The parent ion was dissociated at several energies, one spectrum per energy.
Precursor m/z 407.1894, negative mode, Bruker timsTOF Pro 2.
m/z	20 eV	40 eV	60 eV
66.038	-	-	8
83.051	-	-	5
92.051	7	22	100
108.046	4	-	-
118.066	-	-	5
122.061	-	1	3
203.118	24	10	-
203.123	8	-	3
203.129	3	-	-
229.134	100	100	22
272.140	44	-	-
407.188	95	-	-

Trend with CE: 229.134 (C14H17N2O-) dominant early, 92.051 (C6H6N-) dominant late.
- Precursor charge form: [M-H]-
- Proposed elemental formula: C23H25FN4O2
- Deduced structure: o1nc(-c2ccc(C)c(F)c2)nc1C(C)N1CCCC(C(=O)Nc2ccccc2)C1
